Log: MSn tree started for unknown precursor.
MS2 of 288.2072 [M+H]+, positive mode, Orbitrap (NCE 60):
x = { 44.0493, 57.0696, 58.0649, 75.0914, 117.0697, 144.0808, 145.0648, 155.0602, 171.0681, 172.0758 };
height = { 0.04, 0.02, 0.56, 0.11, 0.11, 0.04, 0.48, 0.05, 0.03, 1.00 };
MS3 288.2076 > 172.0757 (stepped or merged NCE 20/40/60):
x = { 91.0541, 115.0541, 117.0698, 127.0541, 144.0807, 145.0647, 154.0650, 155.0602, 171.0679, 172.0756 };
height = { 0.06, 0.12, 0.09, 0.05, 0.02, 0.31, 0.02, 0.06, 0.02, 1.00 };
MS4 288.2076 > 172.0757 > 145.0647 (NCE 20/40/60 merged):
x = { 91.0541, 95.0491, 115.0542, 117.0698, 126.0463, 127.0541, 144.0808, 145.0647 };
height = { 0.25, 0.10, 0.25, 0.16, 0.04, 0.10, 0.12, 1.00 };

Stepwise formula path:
C17H26N3O+ -(C6H16N2)-> C11H10NO+ -(CHN)-> C10H9O+
1. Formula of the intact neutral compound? C17H25N3O
2. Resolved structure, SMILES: CC(C)Oc1ccc(-c2c[nH]cc2CN(C)CCN)cc1
